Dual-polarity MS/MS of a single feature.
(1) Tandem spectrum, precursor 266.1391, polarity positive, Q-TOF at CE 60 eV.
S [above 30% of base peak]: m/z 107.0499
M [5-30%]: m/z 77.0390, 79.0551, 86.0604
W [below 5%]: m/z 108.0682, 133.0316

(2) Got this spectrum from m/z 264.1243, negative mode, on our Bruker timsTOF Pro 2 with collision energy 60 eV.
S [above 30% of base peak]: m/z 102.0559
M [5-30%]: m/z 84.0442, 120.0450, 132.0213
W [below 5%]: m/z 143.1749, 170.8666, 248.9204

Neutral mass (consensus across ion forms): 265.1318 from 266.1391 as [M+H]+; 265.1316 from 264.1243 as [M-H]-
Neutral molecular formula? C14H19NO4
Key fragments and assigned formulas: from the [M+H]+ precursor, 107.0499 C7H7O+, 86.0604 C4H8NO+, 79.0551 C6H7+, 77.0390 C6H5+
Assigned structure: CCOc1ccc(CC(=O)NCCCC(=O)O)cc1
Exam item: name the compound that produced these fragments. 4-[2-(4-ethoxyphenyl)acetamido]butanoic acid
